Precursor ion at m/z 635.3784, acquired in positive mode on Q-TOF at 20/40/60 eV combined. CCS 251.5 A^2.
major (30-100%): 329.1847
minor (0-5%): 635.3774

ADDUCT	[2M+Na]+
FORMULA	C17H26N2O3
FRAGMENTS	329.1847 C17H26N2NaO3+
